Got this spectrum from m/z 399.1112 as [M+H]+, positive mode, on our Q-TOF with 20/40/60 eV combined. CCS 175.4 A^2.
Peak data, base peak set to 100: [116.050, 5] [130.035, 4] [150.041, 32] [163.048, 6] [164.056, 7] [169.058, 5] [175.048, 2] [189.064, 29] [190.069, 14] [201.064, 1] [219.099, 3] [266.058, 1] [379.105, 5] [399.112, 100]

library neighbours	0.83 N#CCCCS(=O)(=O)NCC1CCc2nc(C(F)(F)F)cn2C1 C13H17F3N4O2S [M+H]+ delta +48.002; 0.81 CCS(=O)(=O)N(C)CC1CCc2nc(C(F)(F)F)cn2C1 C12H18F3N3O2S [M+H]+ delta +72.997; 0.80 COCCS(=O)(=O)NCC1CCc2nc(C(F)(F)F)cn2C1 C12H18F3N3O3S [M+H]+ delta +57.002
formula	C17H17F3N4O2S
fragments	379.105 C17H17F2N4O2S+, 189.064 C8H8F3N2+, 163.048 C6H6F3N2+
neutral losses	FH (hydrogen fluoride) to 379.105
smiles	c1c(C(F)(F)F)nc2n1CC(CNS(=O)(=O)Cc1cccc(C#N)c1)CC2
